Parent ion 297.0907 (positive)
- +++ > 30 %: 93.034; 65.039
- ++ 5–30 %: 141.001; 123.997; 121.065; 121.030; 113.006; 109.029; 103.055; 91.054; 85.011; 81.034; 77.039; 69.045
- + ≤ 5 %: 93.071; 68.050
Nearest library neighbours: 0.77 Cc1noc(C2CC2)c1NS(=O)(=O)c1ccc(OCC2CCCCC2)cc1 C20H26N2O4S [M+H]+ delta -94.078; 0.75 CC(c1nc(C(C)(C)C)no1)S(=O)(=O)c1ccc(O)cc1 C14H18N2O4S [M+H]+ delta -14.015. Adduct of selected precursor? [M+H]+. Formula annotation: C13H16N2O4S. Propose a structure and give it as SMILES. CC(C)c1noc(C(C)S(=O)(=O)c2ccc(O)cc2)n1. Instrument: Bruker timsTOF Pro 2. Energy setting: 60 eV. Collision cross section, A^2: 164.2.
